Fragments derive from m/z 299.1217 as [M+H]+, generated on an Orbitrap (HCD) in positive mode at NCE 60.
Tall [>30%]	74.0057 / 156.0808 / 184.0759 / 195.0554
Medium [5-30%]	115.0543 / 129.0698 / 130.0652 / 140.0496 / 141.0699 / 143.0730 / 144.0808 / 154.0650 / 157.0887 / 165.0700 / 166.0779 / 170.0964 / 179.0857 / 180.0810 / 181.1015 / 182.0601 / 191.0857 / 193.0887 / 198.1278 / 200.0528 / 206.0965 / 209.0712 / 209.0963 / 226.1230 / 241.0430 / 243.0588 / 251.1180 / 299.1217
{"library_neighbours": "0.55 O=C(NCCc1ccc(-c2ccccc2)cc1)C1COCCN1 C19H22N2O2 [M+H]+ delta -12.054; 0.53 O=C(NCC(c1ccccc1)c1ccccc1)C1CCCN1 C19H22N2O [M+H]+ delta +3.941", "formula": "C17H18N2OS", "fragments": "251.1180 C16H15N2O+; 243.0588 C13H11N2OS+; 241.0430 C13H9N2OS+; 209.0712 C13H9N2O+; 195.0554 C12H7N2O+; 141.0699 C11H9+; 129.0698 C10H9+; 115.0543 C9H7+", "neutral_losses": "CH4S (methanethiol) to 251.1180", "smiles": "CSc1nc(=O)c2c([nH]1)-c1ccccc1CC21CCCC1"}
